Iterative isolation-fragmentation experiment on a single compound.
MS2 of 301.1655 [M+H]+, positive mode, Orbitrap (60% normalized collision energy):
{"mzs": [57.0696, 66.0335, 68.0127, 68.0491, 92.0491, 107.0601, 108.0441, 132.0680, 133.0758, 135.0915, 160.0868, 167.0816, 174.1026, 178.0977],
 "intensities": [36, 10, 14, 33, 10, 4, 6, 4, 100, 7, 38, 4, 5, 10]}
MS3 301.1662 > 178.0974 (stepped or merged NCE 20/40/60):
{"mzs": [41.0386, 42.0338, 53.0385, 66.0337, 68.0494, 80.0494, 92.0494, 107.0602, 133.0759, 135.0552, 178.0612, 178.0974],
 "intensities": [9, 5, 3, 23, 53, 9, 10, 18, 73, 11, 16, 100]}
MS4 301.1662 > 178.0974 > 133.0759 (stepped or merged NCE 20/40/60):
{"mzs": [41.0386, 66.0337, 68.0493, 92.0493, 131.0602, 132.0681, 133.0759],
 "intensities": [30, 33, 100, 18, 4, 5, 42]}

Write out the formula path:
C16H21N4O2+ -(C7H9NO)-> C9H12N3O+ -(CH3NO)-> C8H9N2+
FORMULA	C16H20N4O2
SMILES	Cc1cc(C(=O)Nc2cc(C(C)(C)C)no2)nc(C2CC2)n1
